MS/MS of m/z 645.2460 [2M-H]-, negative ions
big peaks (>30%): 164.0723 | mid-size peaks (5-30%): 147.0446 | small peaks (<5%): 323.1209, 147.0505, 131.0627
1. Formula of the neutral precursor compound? C18H17N3O3
2. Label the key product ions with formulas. 164.0723 C9H10NO2-, 147.0446 C9H7O2-
3. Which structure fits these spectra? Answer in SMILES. O=C(Cc1cn2ccccc2n1)NC(Cc1ccccc1)C(=O)O
4. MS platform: Bruker timsTOF Pro 2
5. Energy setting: 60 eV
6. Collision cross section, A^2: 238.9
